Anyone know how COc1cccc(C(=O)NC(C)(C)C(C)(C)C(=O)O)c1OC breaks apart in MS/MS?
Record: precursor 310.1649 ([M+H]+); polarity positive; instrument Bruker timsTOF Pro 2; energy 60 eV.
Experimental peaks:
mass/charge Int. Ion
77.0392 26 C6H5+
92.0263 9 C6H4O+
94.0418 6 C6H6O+
120.0208 7 C7H4O2+
121.0290 61 C7H5O2+
122.0367 100 C7H6O2+
150.0317 17
165.0553 32 C9H9O3+
